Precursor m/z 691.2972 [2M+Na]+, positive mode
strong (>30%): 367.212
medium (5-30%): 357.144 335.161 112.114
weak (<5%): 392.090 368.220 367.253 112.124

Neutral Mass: 334.1529
Formula: C17H22N2O5
Groups: carboxylic acid, amide, methoxy, carbamate, benzene ring
Smiles: COC(=O)Nc1ccc(NC(=O)CC2(C(=O)O)CCCCC2)cc1
Instrument: Bruker timsTOF Pro 2
Collision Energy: stepped 20/40/60 eV
Ccs: 248.3
